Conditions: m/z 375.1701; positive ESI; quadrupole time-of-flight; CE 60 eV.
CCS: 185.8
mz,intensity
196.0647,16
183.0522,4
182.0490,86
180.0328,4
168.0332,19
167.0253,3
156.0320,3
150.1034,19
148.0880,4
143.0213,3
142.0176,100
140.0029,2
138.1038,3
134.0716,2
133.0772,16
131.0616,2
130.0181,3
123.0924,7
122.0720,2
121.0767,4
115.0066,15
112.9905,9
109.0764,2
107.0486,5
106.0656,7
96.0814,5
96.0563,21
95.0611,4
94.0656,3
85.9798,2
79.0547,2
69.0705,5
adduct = [M+H]+
formula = C18H23ClN6O
name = N-{3-[1-(5-chloropyrimidin-2-yl)piperidin-3-yl]-1H-pyrazol-4-yl}cyclopentanecarboxamide
smiles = O=C(Nc1c[nH]nc1C1CCCN(c2ncc(Cl)cn2)C1)C1CCCC1
